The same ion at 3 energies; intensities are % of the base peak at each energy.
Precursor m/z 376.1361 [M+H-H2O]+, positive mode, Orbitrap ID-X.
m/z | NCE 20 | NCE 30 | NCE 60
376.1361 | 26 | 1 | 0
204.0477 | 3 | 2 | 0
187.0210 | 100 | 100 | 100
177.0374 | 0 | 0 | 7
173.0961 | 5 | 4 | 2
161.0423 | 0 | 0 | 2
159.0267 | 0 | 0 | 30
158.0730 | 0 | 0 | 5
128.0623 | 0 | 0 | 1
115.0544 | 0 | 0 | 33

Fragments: 187.0210 C11H7OS+; 159.0267 C10H7S+; 115.0544 C9H7+
Formula: C23H23NO3S
Smiles: COc1ccc2c(c1)CCCC2(O)CNC(=O)c1ccc(-c2ccsc2)cc1
